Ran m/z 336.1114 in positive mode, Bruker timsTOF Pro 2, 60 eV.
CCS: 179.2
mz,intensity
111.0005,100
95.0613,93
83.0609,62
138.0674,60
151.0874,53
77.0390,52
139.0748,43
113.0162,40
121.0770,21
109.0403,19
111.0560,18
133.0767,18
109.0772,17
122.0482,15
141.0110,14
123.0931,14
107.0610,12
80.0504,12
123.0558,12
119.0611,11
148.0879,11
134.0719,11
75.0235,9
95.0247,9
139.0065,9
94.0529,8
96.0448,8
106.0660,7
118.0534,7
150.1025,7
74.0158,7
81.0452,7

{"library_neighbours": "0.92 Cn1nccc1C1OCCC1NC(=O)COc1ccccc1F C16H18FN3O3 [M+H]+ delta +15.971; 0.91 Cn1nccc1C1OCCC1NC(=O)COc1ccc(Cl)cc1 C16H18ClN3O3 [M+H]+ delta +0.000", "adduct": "[M+H]+", "candidate_formulas": "C16H18ClN3O3 (+1.4 ppm), C9H20F3N5OS2 (-6.0 ppm), C9H14F5N5O3 (+7.3 ppm); 72 CHNOPSFCl formulas within 10 ppm", "formula": "C16H18ClN3O3", "fragments": "151.0874 C8H11N2O+, 113.0162 C6H6Cl+, 111.0560 C5H7N2O+, 111.0005 C6H4Cl+, 109.0403 C5H5N2O+, 95.0613 C5H7N2+, 83.0609 C4H7N2+, 77.0390 C6H5+", "diagnostic_ions": "77.0390 = phenyl", "rdbe": "9", "name": "2-(2-chlorophenoxy)-N-[(2S,3S)-2-(1-methyl-1H-pyrazol-5-yl)oxolan-3-yl]acetamide", "smiles": "C1(c2ccnn2C)OCCC1NC(=O)COc1ccccc1Cl"}
